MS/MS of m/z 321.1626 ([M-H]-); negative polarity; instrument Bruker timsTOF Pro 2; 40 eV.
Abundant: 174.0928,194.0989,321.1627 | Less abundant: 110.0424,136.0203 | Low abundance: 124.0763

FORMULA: C17H23FN2O3
SMILES: CC(C)(C)C(=O)Nc1ccc(F)c(C(=O)NC2CCCOC2)c1
